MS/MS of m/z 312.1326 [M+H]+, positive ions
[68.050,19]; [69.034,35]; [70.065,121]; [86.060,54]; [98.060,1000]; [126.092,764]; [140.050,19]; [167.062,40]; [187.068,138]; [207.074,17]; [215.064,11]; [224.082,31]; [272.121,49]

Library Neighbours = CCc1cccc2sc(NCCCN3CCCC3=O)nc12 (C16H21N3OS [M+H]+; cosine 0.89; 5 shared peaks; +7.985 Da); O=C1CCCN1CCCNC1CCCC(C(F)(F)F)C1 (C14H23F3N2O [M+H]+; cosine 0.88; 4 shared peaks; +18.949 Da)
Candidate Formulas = C15H16F3N3O (+2.5 ppm), C12H18ClN7O (-2.6 ppm), C13H13N9O (+3.3 ppm), C15H22ClN3S (+9.7 ppm); 36 CHNOPSFCl formulas within 10 ppm
Formula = C15H16F3N3O
Fragments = 126.092 C7H12NO+, 98.060 C5H8NO+, 70.065 C4H8N+
Groups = lactam; aniline nitrogen; nitrile; benzene ring; trifluoromethyl
Smiles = N#Cc1ccc(C(F)(F)F)c(NCCCN2CCCC2=O)c1
Instrument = Bruker timsTOF Pro 2
Collision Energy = 40 eV
Ccs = 167.5
